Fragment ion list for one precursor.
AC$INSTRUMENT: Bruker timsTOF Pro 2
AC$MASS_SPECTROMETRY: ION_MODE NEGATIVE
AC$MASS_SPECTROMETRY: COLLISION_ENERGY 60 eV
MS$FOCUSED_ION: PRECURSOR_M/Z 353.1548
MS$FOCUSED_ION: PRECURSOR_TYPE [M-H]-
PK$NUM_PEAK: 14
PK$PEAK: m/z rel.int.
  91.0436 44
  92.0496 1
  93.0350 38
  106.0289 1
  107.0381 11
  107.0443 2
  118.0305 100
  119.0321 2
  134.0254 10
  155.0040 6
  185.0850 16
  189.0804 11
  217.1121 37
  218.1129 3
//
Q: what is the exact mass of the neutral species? 354.1613. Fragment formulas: 217.1121 C13H15NO2-; 118.0305 C7H4NO-; 107.0381 C6H5NO-; 93.0350 C6H5O-; 91.0436 C6H5N-. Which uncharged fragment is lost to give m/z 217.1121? C4H10NO2S. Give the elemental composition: C17H26N2O4S. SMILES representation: CC(C)N(C)S(=O)(=O)c1ccc(NC(=O)CC2(OC)CCC2)cc1.
